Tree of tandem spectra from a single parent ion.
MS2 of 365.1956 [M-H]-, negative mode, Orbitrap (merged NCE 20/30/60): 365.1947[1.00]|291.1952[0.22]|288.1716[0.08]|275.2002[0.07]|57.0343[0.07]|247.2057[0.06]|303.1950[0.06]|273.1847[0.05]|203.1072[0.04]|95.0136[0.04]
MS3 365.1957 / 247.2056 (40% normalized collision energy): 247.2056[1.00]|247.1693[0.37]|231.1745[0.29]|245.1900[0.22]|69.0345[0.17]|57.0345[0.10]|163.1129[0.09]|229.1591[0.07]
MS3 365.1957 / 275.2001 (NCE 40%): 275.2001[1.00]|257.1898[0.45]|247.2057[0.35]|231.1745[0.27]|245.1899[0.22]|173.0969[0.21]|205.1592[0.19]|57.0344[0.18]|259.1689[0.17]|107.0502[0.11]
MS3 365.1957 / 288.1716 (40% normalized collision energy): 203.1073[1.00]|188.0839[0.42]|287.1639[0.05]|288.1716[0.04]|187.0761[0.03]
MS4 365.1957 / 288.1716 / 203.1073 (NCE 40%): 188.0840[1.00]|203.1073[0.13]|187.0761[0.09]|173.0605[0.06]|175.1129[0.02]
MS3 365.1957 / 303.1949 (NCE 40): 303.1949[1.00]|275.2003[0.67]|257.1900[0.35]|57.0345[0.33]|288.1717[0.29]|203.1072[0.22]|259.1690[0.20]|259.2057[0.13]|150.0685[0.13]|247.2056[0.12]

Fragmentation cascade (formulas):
C20H29O6-, minus C3H2O5 gives C17H27O-
C20H29O6-, minus C2H2O4 gives C18H27O2-
C20H29O6-, minus C2H5O3 gives C18H24O3-, minus C5H9O gives C13H15O2-
C20H29O6-, minus CH2O3 gives C19H27O3-
Elemental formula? C20H30O6
Compound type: Furanones
Report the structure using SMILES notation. CC1CCC2(C)C(CC(O)C(O)C23CO3)C1(C)CCC1=CC(=O)OC1O
